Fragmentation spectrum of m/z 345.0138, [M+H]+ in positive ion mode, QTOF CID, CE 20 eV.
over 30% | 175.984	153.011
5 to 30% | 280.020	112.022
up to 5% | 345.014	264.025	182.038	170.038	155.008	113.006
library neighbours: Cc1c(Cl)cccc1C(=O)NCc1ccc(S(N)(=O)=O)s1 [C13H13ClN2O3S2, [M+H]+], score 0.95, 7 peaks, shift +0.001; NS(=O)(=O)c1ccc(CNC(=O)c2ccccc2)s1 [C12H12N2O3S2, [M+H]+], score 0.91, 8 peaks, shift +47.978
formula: C13H13ClN2O3S2
precursor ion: C13H14ClN2O3S2+
fragments: 264.025 C13H11ClNOS+, 175.984 C5H6NO2S2+, 153.011 C8H6ClO+, 112.022 C5H6NS+
groups: amide; sulfonamide; benzene ring; thiophene; aryl chloride
smiles: Cc1ccc(C(=O)NCc2ccc(S(N)(=O)=O)s2)c(Cl)c1
